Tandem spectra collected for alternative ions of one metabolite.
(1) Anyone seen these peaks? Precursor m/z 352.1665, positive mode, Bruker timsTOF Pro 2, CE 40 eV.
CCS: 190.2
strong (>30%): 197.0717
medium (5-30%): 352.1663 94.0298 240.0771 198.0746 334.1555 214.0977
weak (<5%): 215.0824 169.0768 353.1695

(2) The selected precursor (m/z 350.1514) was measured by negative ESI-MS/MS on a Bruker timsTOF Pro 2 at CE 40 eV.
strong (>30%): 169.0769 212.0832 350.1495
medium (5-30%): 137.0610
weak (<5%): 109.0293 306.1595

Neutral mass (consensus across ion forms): 351.1592 from 352.1665 as [M+H]+; 351.1587 from 350.1514 as [M-H]-
State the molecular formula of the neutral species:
C20H21N3O3
Peak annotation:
from the [M+H]+ precursor, 334.1555 C20H20N3O2+, 240.0771 C13H10N3O2+, 214.0977 C12H12N3O+, 197.0717 C12H9N2O+, 169.0768 C11H9N2+
Identify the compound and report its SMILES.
C1C2CCC1C(C(=O)O)C2NC(=O)c1cnc(-c2ccccc2)nc1C
